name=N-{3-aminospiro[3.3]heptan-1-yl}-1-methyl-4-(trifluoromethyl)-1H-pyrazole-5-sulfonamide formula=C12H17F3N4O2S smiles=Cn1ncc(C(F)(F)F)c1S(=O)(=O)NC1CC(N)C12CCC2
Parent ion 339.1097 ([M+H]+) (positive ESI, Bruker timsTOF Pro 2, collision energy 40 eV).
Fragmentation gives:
67.055(115) (C5H7+)
77.039(860) (C6H5+)
80.050(458)
81.071(297) (C6H9+)
82.066(273) (C5H8N+)
91.055(999) (C7H7+)
93.070(884) (C7H9+)
94.065(138) (C6H8N+)
108.081(308) (C7H10N+)
109.089(194)
110.096(125) (C7H12N+)
131.042(138) (C5H5F2N2+)
139.055(185)
151.047(152) (C5H6F3N2+)
170.002(635) (C5H4N3O2S+)
177.013(122) (C5H6FN2O2S+)
190.009(141)
212.994(482) (C5H4F3N2O2S+)
222.015(501) (C6H6F2N3O2S+)
CCS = 169.1
